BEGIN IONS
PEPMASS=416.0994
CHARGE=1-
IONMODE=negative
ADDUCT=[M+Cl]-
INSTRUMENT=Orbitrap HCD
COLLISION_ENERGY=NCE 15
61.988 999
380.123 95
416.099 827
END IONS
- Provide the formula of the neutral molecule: C18H18F3N3O3
- Which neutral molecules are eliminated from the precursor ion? ClH (hydrogen chloride) to 380.123
- Groups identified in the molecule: amide; benzene ring; pyridine; morpholine; trifluoromethyl
- Any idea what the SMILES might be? O=C(NCc1ccc(OC(F)(F)F)cc1)c1cncc(N2CCOCC2)c1
